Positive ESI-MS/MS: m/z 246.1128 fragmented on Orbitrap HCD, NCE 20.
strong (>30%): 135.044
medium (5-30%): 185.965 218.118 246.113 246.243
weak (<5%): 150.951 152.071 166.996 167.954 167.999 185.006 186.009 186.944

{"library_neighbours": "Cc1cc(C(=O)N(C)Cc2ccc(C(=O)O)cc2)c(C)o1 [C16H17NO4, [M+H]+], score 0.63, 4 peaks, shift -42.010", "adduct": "[M+H-H2O]+", "neutral_mass": "263.1158", "formula": "C14H17NO4", "neutral_losses": "CO (carbon monoxide) to 218.118", "smiles": "O=C(NCC1(C(=O)O)CCC1)c1ccc(CO)cc1"}
